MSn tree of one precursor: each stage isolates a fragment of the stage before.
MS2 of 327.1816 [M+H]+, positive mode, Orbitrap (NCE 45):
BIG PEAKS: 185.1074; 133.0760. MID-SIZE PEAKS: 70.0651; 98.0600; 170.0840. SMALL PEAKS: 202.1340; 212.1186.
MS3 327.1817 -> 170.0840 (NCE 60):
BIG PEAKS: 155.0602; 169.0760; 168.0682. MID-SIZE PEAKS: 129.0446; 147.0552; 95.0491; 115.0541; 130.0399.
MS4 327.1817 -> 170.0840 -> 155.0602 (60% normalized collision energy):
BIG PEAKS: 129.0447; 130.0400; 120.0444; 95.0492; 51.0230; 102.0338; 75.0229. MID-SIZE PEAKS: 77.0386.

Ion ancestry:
C18H23N4O2+ -(C7H13N2O2)-> C11H10N2+ -(CH3)-> C10H7N2+
Best-fit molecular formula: C18H22N4O2. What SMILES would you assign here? Cn1c(C2CCCN2C(=O)C2CCCC(=O)N2)nc2ccccc21. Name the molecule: (6R)-6-[2-(1-methyl-1H-1,3-benzodiazol-2-yl)pyrrolidine-1-carbonyl]piperidin-2-one.
